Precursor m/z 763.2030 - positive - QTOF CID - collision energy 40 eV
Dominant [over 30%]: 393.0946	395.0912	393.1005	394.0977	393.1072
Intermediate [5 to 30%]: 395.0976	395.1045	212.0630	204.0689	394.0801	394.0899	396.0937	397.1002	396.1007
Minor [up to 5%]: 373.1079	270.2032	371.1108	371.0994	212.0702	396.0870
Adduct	[2M+Na]+
Formula	C20H19ClN2O3
Smiles	Cc1cccc2[nH]cc(CC(=O)N(CC(=O)O)Cc3ccc(Cl)cc3)c12
Name	2-{N-[(4-chlorophenyl)methyl]-2-(4-methyl-1H-indol-3-yl)acetamido}acetic acid
